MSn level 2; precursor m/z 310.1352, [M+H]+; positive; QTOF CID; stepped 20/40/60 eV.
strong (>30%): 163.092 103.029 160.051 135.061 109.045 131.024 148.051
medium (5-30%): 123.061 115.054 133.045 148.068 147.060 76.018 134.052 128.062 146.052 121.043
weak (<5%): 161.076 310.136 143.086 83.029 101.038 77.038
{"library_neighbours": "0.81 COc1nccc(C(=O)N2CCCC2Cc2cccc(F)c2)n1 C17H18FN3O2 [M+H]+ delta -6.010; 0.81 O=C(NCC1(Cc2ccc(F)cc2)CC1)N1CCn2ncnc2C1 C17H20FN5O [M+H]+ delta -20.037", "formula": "C18H16FN3O", "fragments": "163.092 C11H12F+, 160.051 C8H6N3O+, 135.061 C9H8F+, 109.045 C7H6F+, 103.029 C6H3N2+", "smiles": "CC1CCN(C(=O)c2ccc(C#N)cn2)C1c1cccc(F)c1"}
